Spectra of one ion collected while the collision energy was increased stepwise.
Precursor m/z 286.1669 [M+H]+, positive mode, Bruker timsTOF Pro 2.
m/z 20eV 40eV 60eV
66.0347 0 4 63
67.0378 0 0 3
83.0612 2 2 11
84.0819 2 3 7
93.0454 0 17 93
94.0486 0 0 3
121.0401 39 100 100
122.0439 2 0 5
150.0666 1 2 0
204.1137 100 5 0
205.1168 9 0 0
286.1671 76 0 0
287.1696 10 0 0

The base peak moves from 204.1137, C11H14N3O+, at the lowest energy to 121.0401, C6H5N2O+, at the highest.
1. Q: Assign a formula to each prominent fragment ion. 204.1137 C11H14N3O+, 121.0401 C6H5N2O+, 93.0454 C5H5N2+, 83.0612 C4H7N2+, 66.0347 C4H4N+
2. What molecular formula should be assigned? C15H19N5O
3. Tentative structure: C1CCN(C(=O)c2cncnc2C)CC1n1ccnc1C
